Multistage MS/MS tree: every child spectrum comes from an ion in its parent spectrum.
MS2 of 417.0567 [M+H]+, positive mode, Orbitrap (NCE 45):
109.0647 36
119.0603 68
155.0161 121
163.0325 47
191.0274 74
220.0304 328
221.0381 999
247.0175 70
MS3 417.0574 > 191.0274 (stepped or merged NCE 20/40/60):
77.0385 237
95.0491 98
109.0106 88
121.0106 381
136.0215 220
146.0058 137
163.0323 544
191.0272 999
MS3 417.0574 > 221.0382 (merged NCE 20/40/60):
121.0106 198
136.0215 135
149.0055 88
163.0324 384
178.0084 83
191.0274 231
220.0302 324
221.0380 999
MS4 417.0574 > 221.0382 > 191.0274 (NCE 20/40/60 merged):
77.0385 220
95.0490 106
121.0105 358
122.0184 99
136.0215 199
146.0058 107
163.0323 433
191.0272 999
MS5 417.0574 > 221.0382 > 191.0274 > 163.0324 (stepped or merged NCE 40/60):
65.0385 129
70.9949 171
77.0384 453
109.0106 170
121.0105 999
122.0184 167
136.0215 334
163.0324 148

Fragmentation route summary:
C19H17N2O5S2+ -(C10H10O4S)-> C9H7N2OS+
C19H17N2O5S2+ -(C9H8O3S)-> C10H9N2O2S+ -(CH2O)-> C9H7N2OS+ -(CO)-> C8H7N2S+
From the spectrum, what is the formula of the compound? C19H16N2O5S2
In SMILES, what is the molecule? O=S(=O)(CC(=O)Nc1nc(-c2ccc3c(c2)OCO3)cs1)c1ccc(C)cc1
